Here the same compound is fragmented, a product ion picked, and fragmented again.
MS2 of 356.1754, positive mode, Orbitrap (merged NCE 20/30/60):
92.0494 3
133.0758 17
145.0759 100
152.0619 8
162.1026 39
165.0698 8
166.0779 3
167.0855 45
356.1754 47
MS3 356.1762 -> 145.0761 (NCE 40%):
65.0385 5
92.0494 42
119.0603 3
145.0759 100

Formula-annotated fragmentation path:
C23H22N3O+ -(C14H13NO)-> C9H9N2+
- What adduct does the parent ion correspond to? [M+H]+
- Identify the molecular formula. C23H21N3O
- In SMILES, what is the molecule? O=C(NCCc1nc2ccccc2[nH]1)C(c1ccccc1)c1ccccc1
